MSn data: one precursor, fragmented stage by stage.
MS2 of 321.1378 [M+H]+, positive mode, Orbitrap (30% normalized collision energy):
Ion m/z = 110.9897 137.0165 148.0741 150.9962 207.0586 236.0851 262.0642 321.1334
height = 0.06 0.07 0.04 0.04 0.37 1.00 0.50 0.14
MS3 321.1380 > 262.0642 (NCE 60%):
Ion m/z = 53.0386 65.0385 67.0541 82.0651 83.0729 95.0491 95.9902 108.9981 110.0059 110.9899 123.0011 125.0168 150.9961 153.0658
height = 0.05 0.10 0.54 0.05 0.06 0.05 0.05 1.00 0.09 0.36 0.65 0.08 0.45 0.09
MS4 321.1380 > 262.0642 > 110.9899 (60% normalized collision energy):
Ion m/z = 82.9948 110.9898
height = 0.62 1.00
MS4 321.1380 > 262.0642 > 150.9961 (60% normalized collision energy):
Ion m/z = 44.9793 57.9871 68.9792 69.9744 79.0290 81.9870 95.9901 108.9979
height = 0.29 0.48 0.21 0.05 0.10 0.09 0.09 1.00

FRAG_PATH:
C15H21N4O2S+ -(C3H9N)-> C12H12N3O2S+ -(C6H9NO)-> C6H3N2OS+
1. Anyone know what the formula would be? C15H20N4O2S
2. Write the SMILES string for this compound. CC(C)NC(=O)N1CCCC(c2nnc(-c3cccs3)o2)C1
